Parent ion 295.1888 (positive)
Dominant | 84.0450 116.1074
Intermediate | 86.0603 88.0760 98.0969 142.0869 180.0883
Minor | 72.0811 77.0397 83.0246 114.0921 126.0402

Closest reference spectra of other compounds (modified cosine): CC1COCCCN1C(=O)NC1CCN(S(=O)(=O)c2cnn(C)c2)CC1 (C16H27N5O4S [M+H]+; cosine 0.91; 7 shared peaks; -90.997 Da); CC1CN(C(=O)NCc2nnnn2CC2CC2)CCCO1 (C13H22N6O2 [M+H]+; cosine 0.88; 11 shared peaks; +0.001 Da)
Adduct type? [M+H]+
Exact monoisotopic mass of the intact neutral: 294.1804
Possible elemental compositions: C12H27ClN4O2 (-2.5 ppm), C13H22N6O2 (+3.7 ppm), C18H22N4 (-9.9 ppm); 16 CHNOPSFCl formulas within 10 ppm
Determine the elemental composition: C13H22N6O2
Structural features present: urea
In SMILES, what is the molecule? CC1COCCCN1C(=O)NCc1nnnn1CC1CC1
Instrument: Bruker timsTOF Pro 2
Energy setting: 40 eV
Collision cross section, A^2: 170.9
